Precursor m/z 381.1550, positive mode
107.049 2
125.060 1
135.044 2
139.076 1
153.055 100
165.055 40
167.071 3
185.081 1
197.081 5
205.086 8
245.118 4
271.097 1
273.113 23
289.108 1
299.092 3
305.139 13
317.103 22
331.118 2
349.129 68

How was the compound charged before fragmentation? [M+H]+
Candidate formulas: C19H24O8 (+1.6 ppm), C14H29N4O2PS2 (+2.0 ppm), C11H27F2N4O4PS (+4.9 ppm); 53 CHNOPSFCl formulas within 5 ppm
What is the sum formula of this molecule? C19H24O8
Compound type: Benzoic acids and derivatives
Give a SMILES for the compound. COC(=O)c1c(C)cc(OC2=C(C)C(=O)C(O)C(C)(OC)C2O)c(C)c1O
MS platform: Orbitrap ID-X
Energy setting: 15% (normalized)
